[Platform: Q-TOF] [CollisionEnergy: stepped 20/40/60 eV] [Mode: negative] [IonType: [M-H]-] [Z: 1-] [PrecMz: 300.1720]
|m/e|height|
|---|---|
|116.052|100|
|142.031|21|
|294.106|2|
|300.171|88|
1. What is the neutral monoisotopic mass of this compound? 301.1790
2. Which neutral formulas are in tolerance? C17H23N3O2 (+0.8 ppm), C14H24FN3O3 (-3.0 ppm), C12H24ClN7 (+3.7 ppm); 15 CHNOPSFCl formulas within 10 ppm
3. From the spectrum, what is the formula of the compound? C17H23N3O2
4. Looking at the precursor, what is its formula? C17H22N3O2-
5. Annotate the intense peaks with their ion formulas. 142.031 C9H4NO-; 116.052 C8H6N-
6. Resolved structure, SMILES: CCC(O)CN1CCN(C(=O)Cc2ccc(C#N)cc2)CC1
